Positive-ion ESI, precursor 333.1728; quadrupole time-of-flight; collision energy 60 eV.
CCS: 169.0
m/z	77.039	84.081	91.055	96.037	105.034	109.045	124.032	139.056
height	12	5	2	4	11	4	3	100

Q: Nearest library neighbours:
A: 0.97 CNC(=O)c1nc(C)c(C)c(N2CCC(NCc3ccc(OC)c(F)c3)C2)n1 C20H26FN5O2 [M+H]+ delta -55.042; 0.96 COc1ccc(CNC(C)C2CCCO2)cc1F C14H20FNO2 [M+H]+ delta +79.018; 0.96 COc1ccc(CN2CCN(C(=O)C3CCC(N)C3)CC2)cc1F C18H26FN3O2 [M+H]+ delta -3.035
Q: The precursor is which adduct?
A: [M+H]+
Q: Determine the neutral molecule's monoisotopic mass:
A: 332.1649
Q: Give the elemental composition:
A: C17H21FN4O2
Q: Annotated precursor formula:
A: C17H22FN4O2+
Q: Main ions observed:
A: 139.056 C8H8FO+; 109.045 C7H6F+; 105.034 C7H5O+; 96.037 C6H5F+; 84.081 C5H10N+
Q: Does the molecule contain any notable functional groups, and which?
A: amide, methoxy, benzene ring, pyrrolidine, aryl fluoride
Q: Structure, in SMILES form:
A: COc1ccc(CCC(=O)N2CCCC2Cn2ccnn2)cc1F
